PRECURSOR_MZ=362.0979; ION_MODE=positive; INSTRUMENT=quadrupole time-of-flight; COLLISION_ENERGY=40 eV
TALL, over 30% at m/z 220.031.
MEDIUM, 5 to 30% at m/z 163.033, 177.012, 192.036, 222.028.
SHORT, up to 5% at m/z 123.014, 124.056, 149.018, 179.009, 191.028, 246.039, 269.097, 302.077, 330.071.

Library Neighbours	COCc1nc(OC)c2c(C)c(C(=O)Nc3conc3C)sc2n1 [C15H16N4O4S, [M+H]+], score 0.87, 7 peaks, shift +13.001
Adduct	[M+H]+
Candidate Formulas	C14H17F2N3O4S (-0.4 ppm), C17H16FN3O3S (+2.7 ppm), C11H17FN7O2PS (+5.6 ppm), C16H15F4NO4 (-8.6 ppm); 109 CHNOPSFCl formulas within 10 ppm
Formula	C17H16FN3O3S
Fragments	192.036 C9H8N2OS+
Rdbe	11
Smiles	c1cc(NC(=O)c2sc3nc(COC)nc(OC)c3c2C)ccc1F
